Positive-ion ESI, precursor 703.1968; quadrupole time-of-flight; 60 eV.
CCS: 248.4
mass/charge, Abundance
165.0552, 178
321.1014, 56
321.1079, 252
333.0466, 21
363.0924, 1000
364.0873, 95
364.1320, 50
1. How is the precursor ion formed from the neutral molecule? [2M+Na]+
2. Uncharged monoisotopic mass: 340.1035
3. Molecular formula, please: C16H15F3N2O3
4. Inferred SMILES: COc1ccc(OC)c(C(=O)N(CC(F)(F)F)c2ccccn2)c1
